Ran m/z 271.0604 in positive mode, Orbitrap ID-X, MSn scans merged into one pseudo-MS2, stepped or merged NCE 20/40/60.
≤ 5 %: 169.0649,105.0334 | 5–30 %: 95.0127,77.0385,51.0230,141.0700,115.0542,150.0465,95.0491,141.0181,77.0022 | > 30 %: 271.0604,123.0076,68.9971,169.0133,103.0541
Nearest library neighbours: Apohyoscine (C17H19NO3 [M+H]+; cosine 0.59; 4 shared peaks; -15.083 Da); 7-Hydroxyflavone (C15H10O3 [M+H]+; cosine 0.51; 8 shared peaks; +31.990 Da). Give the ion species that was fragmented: [M+H]+. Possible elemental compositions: C15H10O5 (+1.1 ppm), C16H14S2 (-2.1 ppm), C10H13F3O3S (-2.3 ppm), C12H11FO6 (-3.1 ppm), C9H11N4O4P (+4.9 ppm); 19 CHNOPSFCl formulas within 5 ppm. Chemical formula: C15H10O5. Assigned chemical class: Flavonoids / Flavones. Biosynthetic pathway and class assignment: Shikimates and Phenylpropanoids; Flavonoids; Flavones. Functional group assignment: phenol; benzene ring. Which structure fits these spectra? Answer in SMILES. O=c1cc(-c2ccccc2)oc2c(O)c(O)cc(O)c12. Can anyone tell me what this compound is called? Norwogonin.
